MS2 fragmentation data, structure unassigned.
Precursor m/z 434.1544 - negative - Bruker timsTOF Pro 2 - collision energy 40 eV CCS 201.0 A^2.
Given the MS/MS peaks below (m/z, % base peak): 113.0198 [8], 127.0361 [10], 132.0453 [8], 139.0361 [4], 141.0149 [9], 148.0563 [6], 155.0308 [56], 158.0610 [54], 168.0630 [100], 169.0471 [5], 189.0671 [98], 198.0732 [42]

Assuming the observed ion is [M+HCOO]-, M is 434.1544 - 44.9982 = 389.1562 Da.
102 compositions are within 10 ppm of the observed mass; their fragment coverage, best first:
C15H25ClFN7S -0.7 ppm, 100%
C15H27N5O3S2 +1.7 ppm, 100%
C20H21F2N3O3 +2.8 ppm, 100%
C18H23F4N3S +3.4 ppm, 100%
C18H18F3N7 -3.5 ppm, 100%
Candidates C20H21F2N3O3 and C18H18F3N7 explain the spectrum equally; C20H21F2N3O3 is correct (+2.8 ppm, RDBE 11).
Working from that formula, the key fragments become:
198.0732 C10H10F2NO-, loss of C11H12N2O4
189.0671 C10H9N2O2-, loss of C11H13F2NO3
169.0471 C9H7F2O-, loss of C12H15N3O4
168.0630 C9H8F2N-, loss of C12H14N2O5
158.0610 C10H8NO-, loss of C11H14F2N2O4
148.0563 C9H7FN-, loss of C12H15FN2O5
132.0453 C8H6NO-, loss of C13H16F2N2O4
Taken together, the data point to CNC(=O)c1ccc(CNC(=O)N2CCOC(c3ccc(F)c(F)c3)C2)cc1 (C20H21F2N3O3).
